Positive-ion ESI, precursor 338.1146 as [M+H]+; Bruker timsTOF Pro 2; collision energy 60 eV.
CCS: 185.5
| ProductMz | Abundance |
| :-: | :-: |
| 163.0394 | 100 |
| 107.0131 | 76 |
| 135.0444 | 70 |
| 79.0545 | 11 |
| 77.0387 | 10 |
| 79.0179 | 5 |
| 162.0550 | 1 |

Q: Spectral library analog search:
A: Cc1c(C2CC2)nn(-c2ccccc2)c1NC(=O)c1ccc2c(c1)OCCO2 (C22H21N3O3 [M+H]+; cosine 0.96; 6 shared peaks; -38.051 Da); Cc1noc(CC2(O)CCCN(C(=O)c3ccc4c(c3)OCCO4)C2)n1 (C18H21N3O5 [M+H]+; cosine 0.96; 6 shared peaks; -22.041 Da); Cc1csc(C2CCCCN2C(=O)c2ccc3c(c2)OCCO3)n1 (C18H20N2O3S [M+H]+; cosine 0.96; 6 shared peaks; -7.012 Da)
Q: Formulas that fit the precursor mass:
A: C18H15N3O4 (+3.2 ppm), C16H12FN7O (-4.2 ppm), C15H19ClF3NO2 (+5.0 ppm); 68 CHNOPSFCl formulas within 10 ppm
Q: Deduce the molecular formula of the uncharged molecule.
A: C18H15N3O4
Q: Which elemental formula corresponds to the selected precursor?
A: C18H16N3O4+
Q: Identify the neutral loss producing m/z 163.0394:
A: C9H9N3O
Q: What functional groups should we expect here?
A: amide; benzene ring
Q: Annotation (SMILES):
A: Cc1cc(-c2nnco2)ccc1NC(=O)c1ccc2c(c1)OCCO2
